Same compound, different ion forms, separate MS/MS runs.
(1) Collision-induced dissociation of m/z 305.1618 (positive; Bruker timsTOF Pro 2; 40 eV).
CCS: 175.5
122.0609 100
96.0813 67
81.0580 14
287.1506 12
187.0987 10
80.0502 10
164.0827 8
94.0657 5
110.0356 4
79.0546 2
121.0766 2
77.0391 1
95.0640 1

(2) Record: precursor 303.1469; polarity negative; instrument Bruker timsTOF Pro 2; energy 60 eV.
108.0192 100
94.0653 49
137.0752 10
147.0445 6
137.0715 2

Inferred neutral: 304.1545 from 305.1618 as [M+H]+; 304.1542 from 303.1469 as [M-H]-
formula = C15H20N4O3
fragments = from the [M-H]- precursor, 108.0192 C4H2N3O-; 94.0653 C6H8N-
name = 2-[3-(1,5-dimethyl-1H-pyrrole-2-amido)-1H-pyrazol-1-yl]pentanoic acid
smiles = C(C)CC(C(=O)O)n1ccc(NC(=O)c2ccc(C)n2C)n1
